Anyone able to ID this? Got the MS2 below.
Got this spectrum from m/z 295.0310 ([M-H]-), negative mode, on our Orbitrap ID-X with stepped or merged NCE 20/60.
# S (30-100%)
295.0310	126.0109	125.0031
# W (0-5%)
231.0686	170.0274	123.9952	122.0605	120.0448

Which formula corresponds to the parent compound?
C13H13ClN2O2S
SMILES:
Cc1ccc(S(=O)(=O)Nc2ccc(Cl)cc2)cc1N
